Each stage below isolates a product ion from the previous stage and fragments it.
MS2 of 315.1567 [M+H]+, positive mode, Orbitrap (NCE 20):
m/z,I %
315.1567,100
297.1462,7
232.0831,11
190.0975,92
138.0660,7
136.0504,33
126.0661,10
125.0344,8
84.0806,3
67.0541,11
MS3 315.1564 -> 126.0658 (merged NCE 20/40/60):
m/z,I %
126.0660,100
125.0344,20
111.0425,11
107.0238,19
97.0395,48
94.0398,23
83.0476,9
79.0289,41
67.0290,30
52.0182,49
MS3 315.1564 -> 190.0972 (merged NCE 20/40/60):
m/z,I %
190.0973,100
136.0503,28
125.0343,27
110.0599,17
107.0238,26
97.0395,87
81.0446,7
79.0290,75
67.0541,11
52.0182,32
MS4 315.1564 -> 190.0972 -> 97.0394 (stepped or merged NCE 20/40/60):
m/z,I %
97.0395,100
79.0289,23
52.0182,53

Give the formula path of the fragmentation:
C15H19N6O2+ -(C10H11N3O)-> C5H8N3O+
C15H19N6O2+ -(C5H7N3O)-> C10H12N3O+ -(C6H7N)-> C4H5N2O+
{"formula": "C15H18N6O2", "smiles": "n1ccnc(NC2CCN(C(=O)c3cnccn3)CC2)c1OC", "name": "3-METHOXY-N-[1-(PYRAZINE-2-CARBONYL)PIPERIDIN-4-YL]PYRAZIN-2-AMINE"}
